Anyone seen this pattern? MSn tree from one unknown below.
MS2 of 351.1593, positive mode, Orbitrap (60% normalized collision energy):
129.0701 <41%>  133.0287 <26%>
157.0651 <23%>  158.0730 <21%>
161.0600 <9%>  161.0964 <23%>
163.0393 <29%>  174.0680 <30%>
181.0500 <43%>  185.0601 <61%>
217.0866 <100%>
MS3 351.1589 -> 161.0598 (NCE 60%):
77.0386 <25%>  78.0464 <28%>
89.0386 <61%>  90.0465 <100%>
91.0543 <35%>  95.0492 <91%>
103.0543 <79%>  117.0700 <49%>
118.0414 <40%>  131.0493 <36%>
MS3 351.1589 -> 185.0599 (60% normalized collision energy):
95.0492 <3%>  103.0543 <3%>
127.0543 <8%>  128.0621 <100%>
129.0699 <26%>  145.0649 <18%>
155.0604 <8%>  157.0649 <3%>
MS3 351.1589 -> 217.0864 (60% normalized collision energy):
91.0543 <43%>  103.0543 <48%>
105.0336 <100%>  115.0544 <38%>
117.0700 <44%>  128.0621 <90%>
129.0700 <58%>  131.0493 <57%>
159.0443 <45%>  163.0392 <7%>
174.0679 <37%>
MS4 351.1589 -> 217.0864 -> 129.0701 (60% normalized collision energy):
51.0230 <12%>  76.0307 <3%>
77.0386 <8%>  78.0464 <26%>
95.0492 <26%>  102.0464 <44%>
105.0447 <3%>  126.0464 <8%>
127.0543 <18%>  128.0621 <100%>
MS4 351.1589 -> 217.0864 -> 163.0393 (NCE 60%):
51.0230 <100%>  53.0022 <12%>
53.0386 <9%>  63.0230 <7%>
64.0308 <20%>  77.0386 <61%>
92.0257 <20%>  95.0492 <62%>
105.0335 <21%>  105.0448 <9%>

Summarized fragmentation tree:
C22H23O4+ -(C12H14O2)-> C10H9O2+
C22H23O4+ -(C10H14O2)-> C12H9O2+
C22H23O4+ -(C9H10O)-> C13H13O3+ -(C3H4O3)-> C10H9+
C22H23O4+ -(C9H10O)-> C13H13O3+ -(C4H6)-> C9H7O3+
- Note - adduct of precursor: [M+H]+
- Formula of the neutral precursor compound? C22H22O4
- Structure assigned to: Millepachine
- Annotated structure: O=C(C=Cc1ccc(OC)cc1)c1ccc(OC)c2c1OC(C)(C)C=C2
